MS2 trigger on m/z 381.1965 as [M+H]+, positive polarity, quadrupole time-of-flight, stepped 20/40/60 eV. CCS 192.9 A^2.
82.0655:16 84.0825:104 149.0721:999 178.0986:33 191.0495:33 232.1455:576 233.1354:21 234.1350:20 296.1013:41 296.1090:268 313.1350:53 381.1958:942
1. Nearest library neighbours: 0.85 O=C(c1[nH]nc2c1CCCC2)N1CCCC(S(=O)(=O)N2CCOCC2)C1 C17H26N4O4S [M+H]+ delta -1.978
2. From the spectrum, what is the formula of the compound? C18H28N4O3S
3. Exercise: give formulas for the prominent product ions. 232.1455 C13H18N3O+; 149.0721 C8H9N2O+; 84.0825 C5H10N+
4. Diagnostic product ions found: 84.0825 = tetrahydropyridinium (piperidine type)
5. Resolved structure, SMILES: O=C(c1[nH]nc2c1CCCC2)N1CCCC(S(=O)(=O)NC2CCCC2)C1
6. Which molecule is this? N-cyclopentyl-1-(4,5,6,7-tetrahydro-2H-indazole-3-carbonyl)piperidine-3-sulfonamide
